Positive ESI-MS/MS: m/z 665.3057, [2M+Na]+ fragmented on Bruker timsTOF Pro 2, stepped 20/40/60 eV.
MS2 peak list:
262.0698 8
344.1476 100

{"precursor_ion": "C34H46N2NaO10+", "formula": "C17H23NO5", "groups": "ester; amide; methoxy; benzene ring", "smiles": "O(CC(=O)NC)c1ccc(C(=O)OC2CCCCC2)cc1OC", "name": "cyclohexyl 3-methoxy-4-[(methylcarbamoyl)methoxy]benzoate"}
